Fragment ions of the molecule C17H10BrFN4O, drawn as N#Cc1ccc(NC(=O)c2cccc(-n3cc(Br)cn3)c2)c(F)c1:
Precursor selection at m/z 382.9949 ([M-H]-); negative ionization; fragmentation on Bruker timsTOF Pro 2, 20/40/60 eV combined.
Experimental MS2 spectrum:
BIG PEAKS	335.9776 [C16H7BrN3O-] / 78.9193 [Br-]
MID-SIZE PEAKS	362.9881 [C17H8BrN4O-] / 382.9944 [C17H9BrFN4O-]
SMALL PEAKS	283.0619 [C17H7N4O-] / 143.0242 [C8H3N2O-]
CCS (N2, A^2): 181.9
